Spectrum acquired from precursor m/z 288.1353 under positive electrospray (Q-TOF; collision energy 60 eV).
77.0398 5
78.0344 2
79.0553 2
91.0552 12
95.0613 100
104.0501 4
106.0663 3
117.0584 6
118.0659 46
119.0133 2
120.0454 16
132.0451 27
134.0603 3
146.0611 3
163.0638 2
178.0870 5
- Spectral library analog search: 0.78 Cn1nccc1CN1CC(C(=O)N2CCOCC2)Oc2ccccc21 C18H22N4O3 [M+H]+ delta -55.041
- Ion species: [M+H]+
- Write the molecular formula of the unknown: C15H17N3O3
- Ion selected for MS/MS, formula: C15H18N3O3+
- Write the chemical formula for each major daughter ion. 178.0870 C10H12NO2+; 132.0451 C8H6NO+; 120.0454 C7H6NO+; 118.0659 C8H8N+; 117.0584 C8H7N+; 95.0613 C5H7N2+; 91.0552 C7H7+; 77.0398 C6H5+
- Groups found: ester; amide; methoxy; benzene ring; pyrazole
- SMILES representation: COC(=O)c1ccc(N(C)C(=O)Cn2cc(C)cn2)cc1
